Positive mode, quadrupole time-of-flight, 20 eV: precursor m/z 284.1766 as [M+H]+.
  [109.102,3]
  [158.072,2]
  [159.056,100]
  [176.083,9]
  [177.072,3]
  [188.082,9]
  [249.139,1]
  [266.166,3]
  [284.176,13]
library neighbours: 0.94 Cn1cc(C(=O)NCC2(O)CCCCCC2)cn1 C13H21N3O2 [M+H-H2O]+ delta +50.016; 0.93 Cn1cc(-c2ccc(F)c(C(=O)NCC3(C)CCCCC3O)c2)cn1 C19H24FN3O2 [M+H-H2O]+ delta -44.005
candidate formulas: C17H21N3O (+3.0 ppm), C7H19F2N9O (+4.5 ppm), C11H23F2N3O3 (-5.0 ppm); 14 CHNOPSFCl formulas within 10 ppm
formula: C17H21N3O
smiles: Cc1nc2c(C(=O)NCC3(C4CC4)CCC3)cccc2[nH]1
name: N-[(1-cyclopropylcyclobutyl)methyl]-2-methyl-1H-1,3-benzodiazole-4-carboxamide
